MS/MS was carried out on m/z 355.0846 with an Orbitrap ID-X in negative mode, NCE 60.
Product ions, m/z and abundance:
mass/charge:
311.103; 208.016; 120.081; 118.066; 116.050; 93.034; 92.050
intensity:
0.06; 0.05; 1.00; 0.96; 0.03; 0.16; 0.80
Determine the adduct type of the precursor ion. [M-H]-
Possible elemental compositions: C18H17N2O4P (-2.0 ppm), C8H19ClF2N4O7 (+2.4 ppm), C19H17ClN2O3 (-2.5 ppm), C10H10F6N8 (-3.9 ppm); 60 CHNOPSFCl formulas within 5 ppm
Neutral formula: C19H17ClN2O3
Structural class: Benzenoids > Benzene and substituted derivatives > Anilides
Key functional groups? amide; benzene ring; pyridine; aryl chloride
Which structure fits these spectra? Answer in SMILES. CCN(C(=O)c1c(O)c2c(Cl)cccc2n(C)c1=O)c1ccccc1
Name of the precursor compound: Laquinimod
